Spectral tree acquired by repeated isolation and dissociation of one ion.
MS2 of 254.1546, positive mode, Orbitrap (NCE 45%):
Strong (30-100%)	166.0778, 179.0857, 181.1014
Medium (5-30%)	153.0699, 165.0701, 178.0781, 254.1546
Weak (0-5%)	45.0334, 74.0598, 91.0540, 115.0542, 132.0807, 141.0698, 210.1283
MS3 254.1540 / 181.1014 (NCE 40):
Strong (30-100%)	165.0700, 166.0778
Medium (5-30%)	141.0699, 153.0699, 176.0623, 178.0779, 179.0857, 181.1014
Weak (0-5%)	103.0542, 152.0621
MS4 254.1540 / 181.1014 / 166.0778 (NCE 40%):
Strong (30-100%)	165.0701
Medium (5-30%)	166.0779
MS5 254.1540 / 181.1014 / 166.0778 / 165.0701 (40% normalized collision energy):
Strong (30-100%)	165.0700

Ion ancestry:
C17H20NO+, minus C3H7NO gives C14H13+, minus CH3 gives C13H10+, minus H gives C13H9+
Adduct	[M+H]+
Formula	C17H19NO
Name	Nefopam
Smiles	CN1CCOC(c2ccccc2)c2ccccc2C1
